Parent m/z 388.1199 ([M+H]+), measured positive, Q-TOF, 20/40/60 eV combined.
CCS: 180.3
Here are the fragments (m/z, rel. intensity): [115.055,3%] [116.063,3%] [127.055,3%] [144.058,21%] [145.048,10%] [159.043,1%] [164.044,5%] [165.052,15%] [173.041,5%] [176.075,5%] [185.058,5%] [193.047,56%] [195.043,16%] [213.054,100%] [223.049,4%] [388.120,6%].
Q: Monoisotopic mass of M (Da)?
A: 387.1116
Q: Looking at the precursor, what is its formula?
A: C18H21F3NO3S+
Q: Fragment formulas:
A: 195.043 C11H6F3+, 185.058 C10H8F3+, 176.075 C7H14NO2S+, 116.063 C9H8+
Q: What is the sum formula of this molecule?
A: C18H20F3NO3S
Q: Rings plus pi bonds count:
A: 8
Q: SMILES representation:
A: O=C(C1CC1c1ccccc1C(F)(F)F)N(C1CC1)C1CCS(=O)(=O)C1
